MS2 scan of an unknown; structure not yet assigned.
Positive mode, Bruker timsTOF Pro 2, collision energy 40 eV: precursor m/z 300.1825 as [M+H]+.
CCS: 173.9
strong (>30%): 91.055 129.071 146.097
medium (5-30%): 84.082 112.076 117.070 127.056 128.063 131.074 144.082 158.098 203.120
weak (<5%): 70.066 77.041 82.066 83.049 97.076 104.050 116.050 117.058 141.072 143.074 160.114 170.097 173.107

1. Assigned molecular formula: C16H21N5O
2. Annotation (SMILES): O=C(Cn1nnnc1CCCc1ccccc1)NCC1CC1
3. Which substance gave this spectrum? N-(cyclopropylmethyl)-2-[5-(3-phenylpropyl)-1H-1,2,3,4-tetrazol-1-yl]acetamide
